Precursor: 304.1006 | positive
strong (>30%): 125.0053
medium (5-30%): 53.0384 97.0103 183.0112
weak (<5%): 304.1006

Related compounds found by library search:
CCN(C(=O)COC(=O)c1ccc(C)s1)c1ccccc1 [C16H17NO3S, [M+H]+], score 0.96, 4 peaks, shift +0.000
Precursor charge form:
[M+H]+
What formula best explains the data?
C16H17NO3S
What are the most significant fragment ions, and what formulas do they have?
183.0112 C8H7O3S+, 125.0053 C6H5OS+, 97.0103 C5H5S+
Resolved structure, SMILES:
Cc1ccc(C(=O)OCC(=O)NCCc2ccccc2)s1
Give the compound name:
[(2-phenylethyl)carbamoyl]methyl 5-methylthiophene-2-carboxylate
Which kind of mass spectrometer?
Orbitrap ID-X
CE:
stepped or merged NCE 15/20/60
